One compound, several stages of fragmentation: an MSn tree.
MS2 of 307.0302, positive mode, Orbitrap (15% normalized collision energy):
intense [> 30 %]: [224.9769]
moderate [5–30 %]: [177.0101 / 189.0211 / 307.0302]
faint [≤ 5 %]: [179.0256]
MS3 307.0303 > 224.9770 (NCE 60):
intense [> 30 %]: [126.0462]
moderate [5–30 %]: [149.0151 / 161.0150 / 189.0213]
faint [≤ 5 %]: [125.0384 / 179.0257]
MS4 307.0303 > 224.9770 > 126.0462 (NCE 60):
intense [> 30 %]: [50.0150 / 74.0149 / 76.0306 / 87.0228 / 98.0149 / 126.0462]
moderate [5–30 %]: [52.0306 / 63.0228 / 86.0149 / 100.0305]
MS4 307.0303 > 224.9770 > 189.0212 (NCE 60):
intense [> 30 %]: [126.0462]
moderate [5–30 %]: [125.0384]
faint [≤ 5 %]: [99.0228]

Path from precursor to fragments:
C14H12ClN2O2S+ -(C4H6N2)-> C10H6ClO2S+ -(ClO2S)-> C10H6+
What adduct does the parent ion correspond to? [M+H]+. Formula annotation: C14H11ClN2O2S. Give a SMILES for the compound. Cc1ccn(S(=O)(=O)c2ccc(Cl)c3ccccc23)n1. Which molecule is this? 1-[(4-chloronaphthalen-1-yl)sulfonyl]-3-methyl-1H-pyrazole.
